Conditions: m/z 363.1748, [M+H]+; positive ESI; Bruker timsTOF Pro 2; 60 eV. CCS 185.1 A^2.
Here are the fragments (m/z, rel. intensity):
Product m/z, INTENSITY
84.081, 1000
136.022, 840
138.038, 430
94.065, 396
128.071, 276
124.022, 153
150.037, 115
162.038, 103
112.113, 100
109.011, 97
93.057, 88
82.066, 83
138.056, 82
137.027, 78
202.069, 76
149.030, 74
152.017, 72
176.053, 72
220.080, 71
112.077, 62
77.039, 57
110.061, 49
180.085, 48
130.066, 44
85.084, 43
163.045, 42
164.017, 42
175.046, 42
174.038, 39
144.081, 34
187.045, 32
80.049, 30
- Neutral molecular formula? C19H26N2O3S
- Identify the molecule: ethyl 4-(2-methyl-2,3,4,5-tetrahydro-1,5-benzothiazepine-5-carbonyl)piperidine-1-carboxylate
- Resolved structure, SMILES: CCOC(=O)N1CCC(C(=O)N2CCC(C)Sc3ccccc32)CC1
